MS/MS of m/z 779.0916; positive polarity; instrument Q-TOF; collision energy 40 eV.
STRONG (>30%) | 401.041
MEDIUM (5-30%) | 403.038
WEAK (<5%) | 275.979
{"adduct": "[2M+Na]+", "formula": "C17H15FN2O3S2"}
